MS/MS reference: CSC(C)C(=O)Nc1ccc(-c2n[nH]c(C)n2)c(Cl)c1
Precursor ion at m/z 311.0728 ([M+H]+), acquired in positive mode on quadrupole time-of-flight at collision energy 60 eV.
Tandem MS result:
+++ [over 30%]	181.0404
++ [5 to 30%]	105.0455 140.0154 146.0719 152.0172 158.0719 [C9H8N3+] 167.0342 185.0823 [C10H9N4+] 200.1055 208.0514 [C12H6N3O+] 213.0777 [C11H9N4O+] 220.0629 235.0751 [C11H12ClN4+] 248.0466 [C11H9ClN4O+] 263.0702 [C12H12ClN4O+]
+ [up to 5%]	179.0340 [C10H3N4+]
